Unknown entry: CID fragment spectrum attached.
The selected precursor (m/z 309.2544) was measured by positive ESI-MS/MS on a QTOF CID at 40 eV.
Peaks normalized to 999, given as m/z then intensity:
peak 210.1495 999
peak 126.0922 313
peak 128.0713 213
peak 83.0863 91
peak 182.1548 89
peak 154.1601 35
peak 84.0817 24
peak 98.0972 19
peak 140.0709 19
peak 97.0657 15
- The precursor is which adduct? [M+H]+
- So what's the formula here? C18H32N2O2
- Give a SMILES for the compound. CC(C(=O)N1CCC(C)(C)C1)C(C)C(=O)N1CCC(C)(C)C1
